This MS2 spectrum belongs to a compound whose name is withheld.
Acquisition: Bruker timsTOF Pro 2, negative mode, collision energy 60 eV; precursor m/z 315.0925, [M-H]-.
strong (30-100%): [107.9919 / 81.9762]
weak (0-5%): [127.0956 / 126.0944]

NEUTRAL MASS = 316.0994
PRECURSOR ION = C15H15N4O2S-
FRAGMENTS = 107.9919 C5H2NS-
FORMULA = C15H16N4O2S
RDBE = 10
GROUPS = amide; nitrile; thiophene; pyrazole
SMILES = Cn1cc(C2OCCCC2NC(=O)c2sccc2C#N)cn1
